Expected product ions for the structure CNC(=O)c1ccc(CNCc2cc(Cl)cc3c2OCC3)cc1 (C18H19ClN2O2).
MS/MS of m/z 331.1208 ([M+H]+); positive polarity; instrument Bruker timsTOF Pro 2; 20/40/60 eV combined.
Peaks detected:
[77.039]=11, [103.055]=20, [120.082]=3, [132.057]=4,
[139.032]=26, [167.027]=100
Ion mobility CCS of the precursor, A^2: 183.4
